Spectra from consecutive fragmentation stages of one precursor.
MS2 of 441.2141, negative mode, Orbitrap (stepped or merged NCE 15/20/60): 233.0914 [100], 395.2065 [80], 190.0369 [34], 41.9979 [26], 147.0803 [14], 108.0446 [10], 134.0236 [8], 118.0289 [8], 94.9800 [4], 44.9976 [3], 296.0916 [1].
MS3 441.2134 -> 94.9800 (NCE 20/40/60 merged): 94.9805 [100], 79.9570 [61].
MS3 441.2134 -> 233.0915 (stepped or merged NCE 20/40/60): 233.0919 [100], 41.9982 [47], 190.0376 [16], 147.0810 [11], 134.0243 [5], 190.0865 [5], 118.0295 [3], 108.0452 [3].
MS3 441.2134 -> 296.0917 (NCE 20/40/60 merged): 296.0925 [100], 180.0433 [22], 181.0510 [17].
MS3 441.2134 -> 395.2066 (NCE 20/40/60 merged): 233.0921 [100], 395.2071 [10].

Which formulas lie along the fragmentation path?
C23H29N4O5- -(C11H16N2O2)-> C12H13N2O3-
C23H29N4O5- -(CH2O2)-> C22H27N4O3-
{"adduct": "[M+HCOO]-", "formula": "C22H28N4O3", "smiles": "CC(C)C(NC(=O)N1CCN(c2ccccc2)CC1)C(=O)Nc1ccc(O)cc1"}
